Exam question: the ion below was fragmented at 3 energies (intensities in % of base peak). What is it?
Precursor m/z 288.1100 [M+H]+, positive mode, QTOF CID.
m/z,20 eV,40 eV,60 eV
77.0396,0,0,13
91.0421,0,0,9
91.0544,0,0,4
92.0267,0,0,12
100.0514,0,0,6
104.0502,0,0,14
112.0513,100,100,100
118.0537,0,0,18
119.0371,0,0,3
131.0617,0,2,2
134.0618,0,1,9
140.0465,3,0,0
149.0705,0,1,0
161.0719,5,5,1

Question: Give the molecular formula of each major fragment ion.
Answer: 118.0537 C7H6N2+; 112.0513 C4H6N3O+; 92.0267 C4H2N3+; 77.0396 C6H5+
Question: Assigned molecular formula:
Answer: C13H13N5O3
Question: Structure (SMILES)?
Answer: COc1cccc(-c2noc(Cn3ncn(C)c3=O)n2)c1
